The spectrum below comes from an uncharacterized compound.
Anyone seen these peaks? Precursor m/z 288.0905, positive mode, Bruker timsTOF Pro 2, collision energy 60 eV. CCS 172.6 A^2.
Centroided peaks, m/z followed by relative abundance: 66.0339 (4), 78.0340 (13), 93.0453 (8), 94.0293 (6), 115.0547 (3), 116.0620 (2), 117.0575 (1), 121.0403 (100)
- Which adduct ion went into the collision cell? [M+H]+
- What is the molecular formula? C15H14ClN3O
- 2D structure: O=C(Nc1cccnc1)N1CCc2c(Cl)cccc2C1
- Identified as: 5-chloro-N-(pyridin-3-yl)-1,2,3,4-tetrahydroisoquinoline-2-carboxamide
